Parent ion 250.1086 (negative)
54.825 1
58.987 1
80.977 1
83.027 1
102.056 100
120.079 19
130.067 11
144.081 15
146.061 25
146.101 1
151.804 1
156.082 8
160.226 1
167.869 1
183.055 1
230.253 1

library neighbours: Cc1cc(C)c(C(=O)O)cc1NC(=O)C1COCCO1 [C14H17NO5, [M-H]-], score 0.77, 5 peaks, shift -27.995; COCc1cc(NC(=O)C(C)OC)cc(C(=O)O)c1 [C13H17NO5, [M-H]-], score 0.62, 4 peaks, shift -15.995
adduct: [M-H]-
formula: C13H17NO4
fragments: 156.082 C11H10N-; 146.061 C9H8NO-; 144.081 C10H10N-; 130.067 C9H8N-; 102.056 C4H8NO2-
smiles: COCCC(=O)Nc1cc(C(=O)O)c(C)cc1C
name: 5-(3-methoxypropanamido)-2,4-dimethylbenzoic acid
instrument: Bruker timsTOF Pro 2
collision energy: 40 eV
ccs: 180.2
